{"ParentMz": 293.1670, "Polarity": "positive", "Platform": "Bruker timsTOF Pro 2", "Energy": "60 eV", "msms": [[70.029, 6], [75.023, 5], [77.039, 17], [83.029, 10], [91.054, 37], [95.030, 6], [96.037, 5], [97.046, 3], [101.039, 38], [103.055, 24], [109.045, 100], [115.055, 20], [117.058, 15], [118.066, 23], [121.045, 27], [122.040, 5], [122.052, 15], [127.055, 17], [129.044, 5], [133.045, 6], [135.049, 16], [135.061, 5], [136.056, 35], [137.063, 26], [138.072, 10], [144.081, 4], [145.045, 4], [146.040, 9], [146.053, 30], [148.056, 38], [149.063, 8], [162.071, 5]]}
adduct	[M+H]+
formula	C16H21FN2O2
name	N-(2-cyclopropylethyl)-2-(3-fluorophenyl)morpholine-4-carboxamide
smiles	O=C(NCCC1CC1)N1CCOC(c2cccc(F)c2)C1
